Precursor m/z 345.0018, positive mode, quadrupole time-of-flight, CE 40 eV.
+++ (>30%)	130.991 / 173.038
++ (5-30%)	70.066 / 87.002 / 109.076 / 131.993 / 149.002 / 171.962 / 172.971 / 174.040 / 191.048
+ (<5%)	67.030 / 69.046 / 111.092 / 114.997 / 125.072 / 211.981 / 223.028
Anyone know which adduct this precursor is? [M+H]+
What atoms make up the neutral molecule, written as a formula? C11H13BrN4O2S
Give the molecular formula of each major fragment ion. 173.038 C6H9N2O2S+, 172.971 C5H6BrN2+, 130.991 C3H3N2O2S+, 109.076 C6H9N2+, 87.002 C2H3N2S+
Annotation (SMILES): CC(C)n1cnc(S(=O)(=O)Nc2cc(Br)ccn2)c1
